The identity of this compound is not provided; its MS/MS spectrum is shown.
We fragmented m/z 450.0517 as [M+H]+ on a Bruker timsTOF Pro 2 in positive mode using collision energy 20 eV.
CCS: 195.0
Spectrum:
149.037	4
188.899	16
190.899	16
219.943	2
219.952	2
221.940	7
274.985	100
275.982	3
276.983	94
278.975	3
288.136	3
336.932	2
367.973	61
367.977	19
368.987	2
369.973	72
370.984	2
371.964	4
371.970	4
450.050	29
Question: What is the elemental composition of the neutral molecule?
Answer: C16H24BrN3O3S2
Question: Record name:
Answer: 4-(5-bromothiophene-2-carbonyl)-N-cyclohexyl-N-methylpiperazine-1-sulfonamide
Question: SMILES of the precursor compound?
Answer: CN(C1CCCCC1)S(=O)(=O)N1CCN(C(=O)c2ccc(Br)s2)CC1
